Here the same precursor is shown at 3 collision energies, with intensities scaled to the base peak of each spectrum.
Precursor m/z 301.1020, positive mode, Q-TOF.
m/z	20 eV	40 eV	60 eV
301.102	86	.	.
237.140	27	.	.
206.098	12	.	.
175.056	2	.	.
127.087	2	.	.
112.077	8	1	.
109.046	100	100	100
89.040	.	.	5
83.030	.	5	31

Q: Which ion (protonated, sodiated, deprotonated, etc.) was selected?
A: [M+H]+
Q: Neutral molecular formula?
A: C13H17FN2O3S
Q: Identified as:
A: 1-(3-fluorophenyl)-N-(1-methyl-6-oxopiperidin-3-yl)methanesulfonamide
Q: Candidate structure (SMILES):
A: CN1CC(NS(=O)(=O)Cc2cccc(F)c2)CCC1=O
